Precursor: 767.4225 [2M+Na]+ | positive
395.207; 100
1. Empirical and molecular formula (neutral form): C20H28N4O3
2. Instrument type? Bruker timsTOF Pro 2
3. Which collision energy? 40 eV
4. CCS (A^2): 284.1
